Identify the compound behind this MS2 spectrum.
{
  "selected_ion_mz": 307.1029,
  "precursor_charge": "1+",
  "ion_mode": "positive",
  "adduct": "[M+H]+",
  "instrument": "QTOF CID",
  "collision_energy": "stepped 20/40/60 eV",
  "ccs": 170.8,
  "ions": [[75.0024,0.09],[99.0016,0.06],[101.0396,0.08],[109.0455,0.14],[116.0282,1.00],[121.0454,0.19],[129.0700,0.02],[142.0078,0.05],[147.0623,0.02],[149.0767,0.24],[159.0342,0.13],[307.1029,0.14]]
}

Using [M+H]+, the arithmetic 307.1029 - 1.0073 gives 306.0956 Da for M.
formula_candidates=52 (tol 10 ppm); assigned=C14H15FN4OS; error=+1.8 ppm; rdbe=9
Main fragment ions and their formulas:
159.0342 C4H7N4OS+, loss of C10H9F
149.0767 C10H10F+, loss of C4H6N4OS
142.0078 C4H4N3OS+, loss of C10H12FN
121.0454 C8H6F+, loss of C6H10N4OS
116.0282 C3H6N3S+, loss of C11H10FNO
109.0455 C7H6F+, loss of C7H10N4OS; fluorobenzyl
99.0016 C3H3N2S+, loss of C11H13FN2O
Identified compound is 3-[1-(4-fluorophenyl)cyclobutyl]-1-(5-methyl-1,3,4-thiadiazol-2-yl)urea; C14H15FN4OS; Cc1nnc(NC(=O)NC2(c3ccc(F)cc3)CCC2)s1
